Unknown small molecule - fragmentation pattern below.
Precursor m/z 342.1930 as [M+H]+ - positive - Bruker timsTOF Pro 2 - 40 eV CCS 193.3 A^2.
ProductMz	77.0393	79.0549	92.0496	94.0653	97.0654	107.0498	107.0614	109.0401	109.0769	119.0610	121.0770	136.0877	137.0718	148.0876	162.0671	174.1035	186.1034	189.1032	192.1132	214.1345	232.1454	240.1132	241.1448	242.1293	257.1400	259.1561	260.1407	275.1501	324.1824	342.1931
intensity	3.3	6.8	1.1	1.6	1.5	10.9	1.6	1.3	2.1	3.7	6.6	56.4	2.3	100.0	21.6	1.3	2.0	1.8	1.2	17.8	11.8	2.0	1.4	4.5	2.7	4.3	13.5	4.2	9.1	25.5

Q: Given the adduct [M+H]+, what is the neutral mass? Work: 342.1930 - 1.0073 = 341.1857 Da.
32 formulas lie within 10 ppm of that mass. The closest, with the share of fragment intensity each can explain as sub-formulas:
C18H23N5O2 +1.6 ppm, 100%
C16H28N3O3P -3.2 ppm, 87%
C16H22F3N5 +8.8 ppm, 92%
C18H28FNO2S +9.5 ppm, 87%
m/z 324.1824 cannot arise from C16H22F3N5, but from C18H23N5O2 it is readily C18H22N5O+.
Going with C18H23N5O2 here - most fragments fit it, +1.6 ppm off, RDBE 10.
Major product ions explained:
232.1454 C13H18N3O+, loss of C5H6N2O
214.1345 C13H16N3+, loss of C5H8N2O2
162.0671 C8H8N3O+, loss of C10H16N2O
148.0876 C8H10N3+, loss of C10H14N2O2
136.0877 C7H10N3+, loss of C11H14N2O2
Putative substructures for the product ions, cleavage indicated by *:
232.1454 *C1CC(O)C(CNc2ncnc3c2CCC3)C1
214.1345 *C1CC(*)C(CNc2ncnc3c2CCC3)C1
148.0876 *CNc1ncnc2c1CCC2
136.0877 *Nc1ncnc2c1CCC2
Taken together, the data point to c12ncnc(NCC3CC(c4nc(C5CC5)no4)CC3O)c1CCC2 (C18H23N5O2).
